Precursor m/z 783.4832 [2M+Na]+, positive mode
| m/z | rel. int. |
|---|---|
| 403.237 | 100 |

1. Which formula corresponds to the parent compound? C24H32N2O2
2. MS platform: Bruker timsTOF Pro 2
3. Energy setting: 60 eV
4. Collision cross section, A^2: 277.7
